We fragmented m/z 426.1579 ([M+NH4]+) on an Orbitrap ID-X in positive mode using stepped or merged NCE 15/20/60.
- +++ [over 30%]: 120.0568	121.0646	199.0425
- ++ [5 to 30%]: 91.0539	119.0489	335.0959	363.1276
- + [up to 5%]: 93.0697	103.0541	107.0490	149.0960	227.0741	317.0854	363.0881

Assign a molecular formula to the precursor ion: C20H28NO7S+
Which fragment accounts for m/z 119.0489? C8H7O+
What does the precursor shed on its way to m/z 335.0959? C3H9NO2
Which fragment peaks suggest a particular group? 91.0539 = benzyl/tropylium
Formula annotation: C20H24O7S
Predicted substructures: carboxylic acid; benzene ring
Structure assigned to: Tesaglitazar
Assigned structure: CCOC(Cc1ccc(OCCc2ccc(OS(C)(=O)=O)cc2)cc1)C(=O)O
